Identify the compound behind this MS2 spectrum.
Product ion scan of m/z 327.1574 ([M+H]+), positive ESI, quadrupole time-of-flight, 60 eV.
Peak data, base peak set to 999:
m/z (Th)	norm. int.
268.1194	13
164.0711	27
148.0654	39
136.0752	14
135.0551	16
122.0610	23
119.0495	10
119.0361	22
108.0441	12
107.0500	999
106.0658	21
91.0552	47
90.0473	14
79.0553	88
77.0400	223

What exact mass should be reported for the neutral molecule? 326.1491
Which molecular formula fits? C16H18N6O2
Suggested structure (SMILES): CCn1cnc2c(NCc3cccc(OCC(N)=O)c3)ncnc21
